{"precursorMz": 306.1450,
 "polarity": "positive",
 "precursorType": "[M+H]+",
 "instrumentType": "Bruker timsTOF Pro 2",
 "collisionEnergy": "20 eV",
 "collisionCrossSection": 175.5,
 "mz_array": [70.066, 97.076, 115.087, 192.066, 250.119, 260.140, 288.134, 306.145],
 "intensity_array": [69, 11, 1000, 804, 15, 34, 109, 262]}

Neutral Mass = 305.1376
Formula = C15H19N3O4
Smiles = C1CCC(NC(=O)c2cc(NC(=O)CC)ccc2O)C(=O)N1
Name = 2-hydroxy-N-(2-oxopiperidin-3-yl)-5-propanamidobenzamide
